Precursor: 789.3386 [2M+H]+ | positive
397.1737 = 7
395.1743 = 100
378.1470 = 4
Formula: C20H27ClN2O4
Precursor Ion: C40H55Cl2N4O8+
Smiles: NC1CCOC(C2CCN(C(=O)Cc3cc(Cl)c4c(c3)OCCO4)CC2)C1
Instrument: Bruker timsTOF Pro 2
Collision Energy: 40 eV
Ccs: 268.1
